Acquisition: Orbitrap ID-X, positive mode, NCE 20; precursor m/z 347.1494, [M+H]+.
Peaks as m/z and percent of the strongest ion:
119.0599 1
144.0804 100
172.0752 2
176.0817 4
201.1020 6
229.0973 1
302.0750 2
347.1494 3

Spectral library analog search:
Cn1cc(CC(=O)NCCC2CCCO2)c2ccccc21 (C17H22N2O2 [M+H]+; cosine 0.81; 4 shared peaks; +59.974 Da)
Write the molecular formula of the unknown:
C20H18N4O2
Formula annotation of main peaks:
201.1020 C12H13N2O+; 176.0817 C9H10N3O+; 144.0804 C10H10N+
Translate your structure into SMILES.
Cn1cc(CC(=O)NCc2nc(-c3ccccc3)no2)c2ccccc21
